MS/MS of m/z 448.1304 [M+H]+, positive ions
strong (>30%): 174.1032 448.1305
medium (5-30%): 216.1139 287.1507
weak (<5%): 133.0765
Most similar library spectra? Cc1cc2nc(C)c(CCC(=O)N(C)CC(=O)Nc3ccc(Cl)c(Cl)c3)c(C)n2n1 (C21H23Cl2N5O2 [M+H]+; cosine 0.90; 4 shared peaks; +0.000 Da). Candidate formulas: C21H23Cl2N5O2 (+0.5 ppm), C12H26F4N3O6PS (+3.4 ppm), C16H28Cl2F5NOS (+9.5 ppm); 264 CHNOPSFCl formulas within 10 ppm. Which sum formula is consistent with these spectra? C21H23Cl2N5O2. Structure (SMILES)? C(C(=O)Nc1c(Cl)cccc1Cl)N(C)C(=O)CCc1c(C)nc2cc(C)nn2c1C. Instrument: Bruker timsTOF Pro 2. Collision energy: 20/40/60 eV combined. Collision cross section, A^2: 188.1.
